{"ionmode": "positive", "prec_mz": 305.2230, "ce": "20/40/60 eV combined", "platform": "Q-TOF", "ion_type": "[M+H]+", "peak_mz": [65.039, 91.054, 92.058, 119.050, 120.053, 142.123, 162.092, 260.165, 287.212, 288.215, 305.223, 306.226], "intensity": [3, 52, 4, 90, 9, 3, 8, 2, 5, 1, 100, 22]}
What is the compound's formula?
C18H28N2O2
SMILES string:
CC(C)C1(CO)CCN(Cc2cccc(C(=O)N(C)C)c2)C1
